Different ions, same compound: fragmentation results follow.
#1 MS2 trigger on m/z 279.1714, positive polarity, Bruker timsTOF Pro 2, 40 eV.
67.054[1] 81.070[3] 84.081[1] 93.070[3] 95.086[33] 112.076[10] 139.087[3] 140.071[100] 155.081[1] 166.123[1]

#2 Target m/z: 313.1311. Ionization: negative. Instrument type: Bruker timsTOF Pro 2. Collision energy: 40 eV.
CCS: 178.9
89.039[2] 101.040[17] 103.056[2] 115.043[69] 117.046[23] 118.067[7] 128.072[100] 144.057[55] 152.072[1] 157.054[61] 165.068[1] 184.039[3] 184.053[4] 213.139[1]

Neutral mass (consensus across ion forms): 278.1641 from 279.1714 as [M+H]+; 278.1617 from 313.1311 as [M+Cl]-
{"formula": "C15H22N2O3", "fragments": "from the [M+Cl]- precursor, 128.072 C6H10NO2-, 118.067 C8H8N-, 117.046 C7H5N2-", "smiles": "O=C(CC1=CCCCC1)NCCN1C(=O)CCCC1=O"}
